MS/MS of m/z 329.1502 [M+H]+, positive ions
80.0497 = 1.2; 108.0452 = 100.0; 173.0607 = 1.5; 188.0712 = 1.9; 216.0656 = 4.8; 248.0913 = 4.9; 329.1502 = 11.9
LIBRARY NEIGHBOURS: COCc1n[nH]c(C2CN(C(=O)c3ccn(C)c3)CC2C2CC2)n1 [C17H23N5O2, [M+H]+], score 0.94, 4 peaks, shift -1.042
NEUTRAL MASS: 328.1423
FORMULA: C18H20N2O4
FRAGMENTS: 248.0913 C13H14NO4+; 216.0656 C12H10NO3+; 108.0452 C6H6NO+
SMILES: COC(=O)C1CN(C(=O)c2cccn2C)CC1c1ccc(O)cc1
INSTRUMENT: Bruker timsTOF Pro 2
COLLISION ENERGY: 20 eV
CCS: 178.0
